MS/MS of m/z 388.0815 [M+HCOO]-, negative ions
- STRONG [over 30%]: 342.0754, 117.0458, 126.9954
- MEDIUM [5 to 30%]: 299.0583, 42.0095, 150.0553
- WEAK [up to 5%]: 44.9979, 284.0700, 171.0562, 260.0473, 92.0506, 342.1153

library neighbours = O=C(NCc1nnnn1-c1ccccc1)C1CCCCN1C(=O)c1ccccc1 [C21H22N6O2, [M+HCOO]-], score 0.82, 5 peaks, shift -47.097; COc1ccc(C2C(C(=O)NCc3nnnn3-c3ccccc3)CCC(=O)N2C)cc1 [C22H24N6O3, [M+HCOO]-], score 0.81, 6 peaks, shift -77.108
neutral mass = 343.0836
formula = C16H14ClN5O2
groups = amide, benzene ring, aryl chloride
smiles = O=C(COc1ccc(Cl)cc1)NCc1nnnn1-c1ccccc1
instrument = Orbitrap ID-X
collision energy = merged NCE 15/20/60
